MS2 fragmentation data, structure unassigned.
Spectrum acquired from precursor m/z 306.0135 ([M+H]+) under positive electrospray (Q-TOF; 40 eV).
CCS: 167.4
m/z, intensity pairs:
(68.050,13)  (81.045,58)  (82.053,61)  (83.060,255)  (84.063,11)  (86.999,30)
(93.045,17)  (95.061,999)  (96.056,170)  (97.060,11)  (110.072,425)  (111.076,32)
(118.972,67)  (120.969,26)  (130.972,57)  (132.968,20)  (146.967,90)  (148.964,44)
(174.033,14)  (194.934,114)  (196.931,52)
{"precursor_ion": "C10H13ClN3O2S2+", "fragments": "194.934 C5H4ClO2S2+; 118.972 C4H4ClS+; 110.072 C5H8N3+; 96.056 C4H6N3+; 95.061 C5H7N2+; 83.060 C4H7N2+; 82.053 C4H6N2+; 81.045 C4H5N2+", "formula": "C10H12ClN3O2S2", "smiles": "Cc1cc(S(=O)(=O)NCc2ccnn2C)sc1Cl"}
